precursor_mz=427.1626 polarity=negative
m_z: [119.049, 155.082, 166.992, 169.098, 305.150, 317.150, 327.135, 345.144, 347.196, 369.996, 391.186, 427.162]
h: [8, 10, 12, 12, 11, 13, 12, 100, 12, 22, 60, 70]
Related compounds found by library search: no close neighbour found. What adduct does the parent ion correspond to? [M+Cl]-. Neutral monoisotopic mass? 392.1947. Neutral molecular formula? C20H28N2O6. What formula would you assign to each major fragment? 391.186 C20H27N2O6-; 347.196 C19H27N2O4-; 345.144 C18H21N2O5-; 327.135 C18H19N2O4-; 305.150 C16H21N2O4-; 169.098 C8H13N2O2-; 155.082 C7H11N2O2-; 119.049 C8H7O-. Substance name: JPM-OEt. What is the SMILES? CCOC(=O)C1OC1C(=O)NC(CC(C)C)C(=O)NCCc1ccc(O)cc1. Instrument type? Orbitrap ID-X. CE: stepped or merged NCE 15/20/60.
